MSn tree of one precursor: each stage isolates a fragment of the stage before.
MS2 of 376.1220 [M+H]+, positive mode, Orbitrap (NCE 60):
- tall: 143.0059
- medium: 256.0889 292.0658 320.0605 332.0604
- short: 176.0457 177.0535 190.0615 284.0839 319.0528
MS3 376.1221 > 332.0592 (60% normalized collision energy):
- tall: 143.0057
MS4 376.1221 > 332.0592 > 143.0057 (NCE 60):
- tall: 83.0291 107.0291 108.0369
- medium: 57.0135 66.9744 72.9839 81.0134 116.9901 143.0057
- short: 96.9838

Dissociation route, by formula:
C19H20ClFN3O2+ -(C3H8)-> C16H12ClFN3O2+ -(C9H7N3O2)-> C7H5ClF+
Predicted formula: C19H19ClFN3O2. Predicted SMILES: CCOc1cc2ncnc(NCc3c(F)cccc3Cl)c2cc1OCC.
